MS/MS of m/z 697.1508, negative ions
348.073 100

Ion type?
[2M-H]-
Exact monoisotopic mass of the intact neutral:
349.0796
Which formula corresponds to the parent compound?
C14H17F2NO5S
Instrument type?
Bruker timsTOF Pro 2
CE:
20 eV
Collision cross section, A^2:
235.6
